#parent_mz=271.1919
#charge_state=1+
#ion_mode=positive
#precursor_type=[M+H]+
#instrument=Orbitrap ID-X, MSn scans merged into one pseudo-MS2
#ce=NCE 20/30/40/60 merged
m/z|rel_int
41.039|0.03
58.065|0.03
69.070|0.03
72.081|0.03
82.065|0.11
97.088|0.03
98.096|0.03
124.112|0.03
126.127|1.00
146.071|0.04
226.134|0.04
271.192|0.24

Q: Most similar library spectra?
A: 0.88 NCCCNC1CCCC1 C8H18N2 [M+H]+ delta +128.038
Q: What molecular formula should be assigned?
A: C16H22N4
Q: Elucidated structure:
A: CCN1CCC(CNc2ncnc3ccccc23)CC1
